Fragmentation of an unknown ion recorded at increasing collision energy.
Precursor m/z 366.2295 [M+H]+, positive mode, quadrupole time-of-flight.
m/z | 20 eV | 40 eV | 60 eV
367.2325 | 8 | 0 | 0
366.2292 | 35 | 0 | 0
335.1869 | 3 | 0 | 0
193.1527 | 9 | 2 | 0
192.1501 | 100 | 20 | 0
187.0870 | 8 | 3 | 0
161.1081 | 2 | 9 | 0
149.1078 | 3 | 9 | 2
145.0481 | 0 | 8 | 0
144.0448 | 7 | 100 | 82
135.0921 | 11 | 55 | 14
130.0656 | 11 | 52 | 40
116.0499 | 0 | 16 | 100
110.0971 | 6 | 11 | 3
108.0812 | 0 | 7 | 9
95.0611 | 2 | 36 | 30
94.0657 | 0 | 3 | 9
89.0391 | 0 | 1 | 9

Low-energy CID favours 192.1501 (C11H18N3+), whereas high-energy CID favours 116.0499 (C8H6N+).
Which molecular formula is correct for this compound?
C21H27N5O
Structure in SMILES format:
CN(CC1CCCN(C)C1c1cnn(C)c1)C(=O)c1cccc2cc[nH]c12
